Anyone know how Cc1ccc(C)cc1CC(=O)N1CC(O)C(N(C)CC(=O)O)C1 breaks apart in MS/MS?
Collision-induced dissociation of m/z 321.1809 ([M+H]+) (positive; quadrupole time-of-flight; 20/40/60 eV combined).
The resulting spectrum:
68.050 101
86.061 77
91.055 157
102.056 53
103.055 42
104.063 42
114.056 41
117.070 55
119.086 999
129.102 73
131.081 46
157.098 43
175.108 774
232.133 43
275.176 128
321.181 702
